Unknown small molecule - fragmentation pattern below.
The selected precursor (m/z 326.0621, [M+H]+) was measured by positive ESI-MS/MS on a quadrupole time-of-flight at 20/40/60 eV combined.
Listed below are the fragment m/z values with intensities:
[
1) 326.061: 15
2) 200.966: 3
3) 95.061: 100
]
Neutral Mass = 325.0538
Precursor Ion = C12H17BrN5O+
Fragments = 95.061 C5H7N2+
Formula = C12H16BrN5O
Rdbe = 7
Groups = amide; imidazole; pyrazole; aryl bromide
Smiles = Brc1c(CC)n[nH]c1C(=O)N(C)Cc1nccn1C
Name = 4-bromo-3-ethyl-N-methyl-N-[(1-methyl-1H-imidazol-2-yl)methyl]-1H-pyrazole-5-carboxamide
